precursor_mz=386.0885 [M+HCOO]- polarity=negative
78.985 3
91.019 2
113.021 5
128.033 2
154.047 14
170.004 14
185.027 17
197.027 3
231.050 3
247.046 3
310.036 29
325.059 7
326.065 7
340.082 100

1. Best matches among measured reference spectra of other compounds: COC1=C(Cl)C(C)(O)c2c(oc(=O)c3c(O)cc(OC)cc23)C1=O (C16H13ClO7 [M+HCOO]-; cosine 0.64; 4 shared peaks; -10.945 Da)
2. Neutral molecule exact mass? 341.0897
3. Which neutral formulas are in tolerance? C16H17F2NO3S (+1.7 ppm), C17H10F3N5 (+4.3 ppm), C13H16ClF4N3O (-4.4 ppm); 81 CHNOPSFCl formulas within 10 ppm
4. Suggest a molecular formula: C16H17F2NO3S
5. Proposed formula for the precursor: C17H18F2NO5S-
6. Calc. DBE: 8
7. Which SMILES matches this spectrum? COc1cc(C(C)Nc2ccc(F)c(F)c2)ccc1S(C)(=O)=O
8. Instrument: Bruker timsTOF Pro 2
9. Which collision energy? stepped 20/40/60 eV
10. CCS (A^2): 186.1
